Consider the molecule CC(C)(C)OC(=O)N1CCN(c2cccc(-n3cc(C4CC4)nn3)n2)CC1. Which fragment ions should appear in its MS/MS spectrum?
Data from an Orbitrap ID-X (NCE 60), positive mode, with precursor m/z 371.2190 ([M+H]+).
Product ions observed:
> 56.0493   16
> 57.0697   22
> 83.0602   18
> 119.0477   29
> 119.0601   12
> 120.0555   43
> 132.0556   17
> 133.0634   53
> 134.0712   100
> 146.0712   28
> 147.0790   20
> 158.0712   14
> 159.0791   12
> 160.0869   13
> 161.0822   39
> 175.0980   26
> 176.1057   15
> 186.1026   14
> 188.1055   14
> 200.1184   15
